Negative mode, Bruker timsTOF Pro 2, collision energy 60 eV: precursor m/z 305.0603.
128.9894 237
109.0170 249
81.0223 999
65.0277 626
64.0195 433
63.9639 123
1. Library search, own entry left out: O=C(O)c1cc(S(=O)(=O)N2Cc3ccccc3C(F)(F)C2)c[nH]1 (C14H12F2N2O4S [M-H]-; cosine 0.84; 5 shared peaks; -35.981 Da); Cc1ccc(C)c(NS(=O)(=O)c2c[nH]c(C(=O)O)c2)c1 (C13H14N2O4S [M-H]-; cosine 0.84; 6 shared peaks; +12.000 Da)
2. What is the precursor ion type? [M-H]-
3. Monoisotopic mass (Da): 306.0674
4. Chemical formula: C14H14N2O4S
5. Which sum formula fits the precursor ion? C14H13N2O4S-
6. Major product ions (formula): 81.0223 C4H3NO-; 65.0277 C4H3N-; 64.0195 C4H2N-
7. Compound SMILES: Cc1cccc2c1CCN2S(=O)(=O)c1c[nH]c(C(=O)O)c1
